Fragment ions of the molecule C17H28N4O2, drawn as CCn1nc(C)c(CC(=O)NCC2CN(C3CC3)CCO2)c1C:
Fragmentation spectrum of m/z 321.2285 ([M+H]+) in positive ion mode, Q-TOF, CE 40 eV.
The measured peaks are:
M/Z = 109.077 128.108 137.108 140.108 165.103
Relative intensity = 0.246 0.101 1.000 0.084 0.096
annotation = [C6H9N2+] [C7H14NO+] [C8H13N2+] [C8H14NO+] [C9H13N2O+]
